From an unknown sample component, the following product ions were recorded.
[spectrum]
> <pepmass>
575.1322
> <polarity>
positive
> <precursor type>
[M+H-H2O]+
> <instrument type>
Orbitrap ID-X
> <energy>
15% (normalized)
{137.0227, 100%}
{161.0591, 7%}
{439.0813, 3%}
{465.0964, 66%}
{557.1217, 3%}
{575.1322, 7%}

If [M+H-H2O]+ is correct, the neutral compound is 575.1322 + 17.0033 = 592.1355 Da.
Within 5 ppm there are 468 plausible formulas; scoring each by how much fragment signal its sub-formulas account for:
C23H17F5N10O4 +0.1 ppm, 100%
C31H16N10O4 -0.2 ppm, 100%
C29H24F4O9 -0.3 ppm, 100%
C34H24O10 -2.5 ppm, 100%
Rather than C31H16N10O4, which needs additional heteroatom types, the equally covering C34H24O10 is selected (-2.5 ppm, RDBE 23).
Given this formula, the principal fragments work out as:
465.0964 C28H17O7+, loss of C6H6O2
439.0813 C26H15O7+, loss of C8H8O2
161.0591 C10H9O2+, loss of C24H14O7
137.0227 C7H5O3+, loss of C27H18O6
Likely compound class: 2-arylbenzofuran flavonoids
These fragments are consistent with Mulberrofuran q, C34H24O10 (CC12CC(c3ccc(O)cc3O1)C13OC1(c1ccc(O)cc1O)Oc1cc(-c4cc5ccc(O)cc5o4)cc(O)c1C3C2=O).
